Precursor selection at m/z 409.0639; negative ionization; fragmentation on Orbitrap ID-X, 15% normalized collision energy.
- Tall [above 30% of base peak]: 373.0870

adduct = [M+Cl]-
formula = C18H16ClFN4O2
fragments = 373.0870 C18H15ClFN4O2-
smiles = c1(Cl)cc(Nc2ncnc3cc(OC4CCOC4)c(N)cc23)ccc1F
